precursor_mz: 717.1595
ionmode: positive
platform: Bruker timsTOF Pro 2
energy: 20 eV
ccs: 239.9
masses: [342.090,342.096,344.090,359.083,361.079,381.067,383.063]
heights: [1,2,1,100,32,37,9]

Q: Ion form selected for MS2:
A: [2M+H]+
Q: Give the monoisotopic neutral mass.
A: 358.0754
Q: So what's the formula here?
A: C15H19ClN2O4S
